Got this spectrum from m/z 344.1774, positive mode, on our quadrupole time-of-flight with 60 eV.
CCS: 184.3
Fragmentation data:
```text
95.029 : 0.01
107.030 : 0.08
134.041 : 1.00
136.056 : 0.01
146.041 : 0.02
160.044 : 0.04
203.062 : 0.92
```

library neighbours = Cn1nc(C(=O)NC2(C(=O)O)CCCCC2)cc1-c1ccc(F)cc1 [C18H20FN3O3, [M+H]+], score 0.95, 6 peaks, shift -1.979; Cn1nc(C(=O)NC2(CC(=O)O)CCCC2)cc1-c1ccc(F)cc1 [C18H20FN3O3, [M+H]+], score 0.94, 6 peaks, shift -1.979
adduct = [M+H]+
neutral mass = 343.1696
candidate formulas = C20H26NO2P (0.0 ppm), C13H30ClN3O3S (+1.4 ppm), C19H22FN3O2 (+1.5 ppm), C15H31Cl2NO3 (+5.9 ppm); 44 CHNOPSFCl formulas within 10 ppm
formula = C19H22FN3O2
fragments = 203.062 C11H8FN2O+; 160.044 C9H5FN2+
name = [(3aS,6aR)-1-[5-(4-fluorophenyl)-1-methyl-1H-pyrazole-3-carbonyl]-octahydrocyclopenta[b]pyrrol-3a-yl]methanol
smiles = Cn1nc(C(=O)N2CCC3(CO)CCCC23)cc1-c1ccc(F)cc1
